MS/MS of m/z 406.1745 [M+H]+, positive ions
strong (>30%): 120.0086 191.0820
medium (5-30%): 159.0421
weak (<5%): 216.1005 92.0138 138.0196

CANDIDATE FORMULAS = C16H28FN5O2S2 (+0.9 ppm), C21H22F3N3O2 (+2.0 ppm), C11H23F4N9OS (-2.5 ppm), C13H30Cl2FN7S (+6.8 ppm); 119 CHNOPSFCl formulas within 10 ppm
FORMULA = C21H22F3N3O2
PRECURSOR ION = C21H23F3N3O2+
SMILES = C1CCCN1C(=O)c1cc(C(=O)N(Cc2ccc(C(F)(F)F)cc2)C2CC2)c[nH]1
INSTRUMENT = Bruker timsTOF Pro 2
COLLISION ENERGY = 40 eV
CCS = 196.0
